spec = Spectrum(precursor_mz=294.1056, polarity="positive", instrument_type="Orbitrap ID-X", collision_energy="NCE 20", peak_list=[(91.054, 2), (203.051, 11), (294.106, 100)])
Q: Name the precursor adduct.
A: [M+H]+
Q: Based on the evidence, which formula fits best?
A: C17H15N3S
Q: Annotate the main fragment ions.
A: 203.051 C10H9N3S+
Q: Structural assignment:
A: Cc1cc(SCc2ccccc2)nc(-c2cccnc2)n1
